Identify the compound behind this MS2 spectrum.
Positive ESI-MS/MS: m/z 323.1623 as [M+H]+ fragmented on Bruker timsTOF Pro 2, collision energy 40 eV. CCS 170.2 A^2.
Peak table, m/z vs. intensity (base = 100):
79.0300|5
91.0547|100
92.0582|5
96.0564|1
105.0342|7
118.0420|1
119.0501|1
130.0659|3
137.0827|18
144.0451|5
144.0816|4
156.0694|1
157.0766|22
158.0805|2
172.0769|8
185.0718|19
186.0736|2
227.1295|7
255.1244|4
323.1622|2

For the [M+H]+ case the neutral comes to 323.1623 - 1.0073 = 322.1550 Da.
How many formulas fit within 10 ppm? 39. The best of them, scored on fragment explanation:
C14H19FN6O2 -1.0 ppm, 98%
C17H18N6O +2.5 ppm, 96%
C15H23N4O2P -2.6 ppm, 98%
Rather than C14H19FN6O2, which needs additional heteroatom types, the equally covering C17H18N6O is selected (+2.5 ppm, RDBE 12).
Taking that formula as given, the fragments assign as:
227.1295 C13H15N4+, loss of C4H4N2O
185.0718 C11H9N2O+, loss of C6H10N4
172.0769 C11H10NO+, loss of C6H9N5
157.0766 C10H9N2+, loss of C7H10N4O
144.0451 C9H6NO+, loss of C8H13N5
137.0827 C6H9N4+, loss of C11H10N2O
105.0342 C7H5O+, loss of C10H14N6; benzoyl
91.0547 C7H7+, loss of C10H12N6O; benzyl/tropylium
79.0300 C4H3N2+, loss of C13H16N4O
Explained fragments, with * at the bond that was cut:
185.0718 *C(=O)c1ccc(Cn2cccn2)cc1
157.0766 *c1ccc(Cn2cccn2)cc1
137.0827 *N1CCn2c(C)nnc2C1
105.0342 *C(=O)c1ccc(*)cc1
Output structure Cc1nnc2n1CCN(C(=O)c1ccc(Cn3cccn3)cc1)C2, formula C17H18N6O.
